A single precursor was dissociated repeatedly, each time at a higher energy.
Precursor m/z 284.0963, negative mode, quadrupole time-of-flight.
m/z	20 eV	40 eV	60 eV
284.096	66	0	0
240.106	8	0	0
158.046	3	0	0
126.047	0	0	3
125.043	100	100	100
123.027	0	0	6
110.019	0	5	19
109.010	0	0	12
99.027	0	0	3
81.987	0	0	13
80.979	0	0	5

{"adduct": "[M-H]-", "formula": "C13H19NO4S", "smiles": "COCCC(NC(=O)c1ccc(C(C)C)s1)C(=O)O"}
